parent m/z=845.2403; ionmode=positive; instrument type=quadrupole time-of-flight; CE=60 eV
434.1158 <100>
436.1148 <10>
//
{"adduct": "[2M+Na]+", "formula": "C21H21N3O4S"}
